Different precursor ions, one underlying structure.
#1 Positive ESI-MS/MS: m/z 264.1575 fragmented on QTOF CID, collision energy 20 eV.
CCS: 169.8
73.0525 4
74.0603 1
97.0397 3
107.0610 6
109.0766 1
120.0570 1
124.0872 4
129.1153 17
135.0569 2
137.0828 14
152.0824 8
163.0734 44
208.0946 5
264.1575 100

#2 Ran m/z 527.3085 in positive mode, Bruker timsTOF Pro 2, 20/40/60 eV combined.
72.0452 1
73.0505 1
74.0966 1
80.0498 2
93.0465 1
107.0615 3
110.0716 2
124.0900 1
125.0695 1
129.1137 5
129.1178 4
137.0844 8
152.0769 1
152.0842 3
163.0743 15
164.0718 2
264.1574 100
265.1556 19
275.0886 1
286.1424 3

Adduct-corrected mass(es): 263.1502 from 264.1575 as [M+H]+; 263.1506 from 527.3085 as [2M+H]+.
FORMULA	C11H17N7O
FRAGMENTS	from the [M+H]+ precursor, 208.0946 C7H10N7O+; 163.0734 C6H7N6+; 107.0610 C6H7N2+
SMILES	CC(Nc1ccc2nnnn2n1)C(=O)NC(C)(C)C
